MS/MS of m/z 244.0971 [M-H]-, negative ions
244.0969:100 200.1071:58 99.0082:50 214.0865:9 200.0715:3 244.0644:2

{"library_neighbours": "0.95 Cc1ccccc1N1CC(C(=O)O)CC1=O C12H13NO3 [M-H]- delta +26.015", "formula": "C14H15NO3", "precursor_ion": "C14H14NO3-", "fragments": "214.0865 C13H12NO2-; 200.1071 C13H14NO-; 99.0082 C4H3O3-", "smiles": "O=C(O)C1CC(=O)N(c2ccc3c(c2)CCC3)C1", "instrument": "Orbitrap ID-X", "collision_energy": "20% (normalized)"}
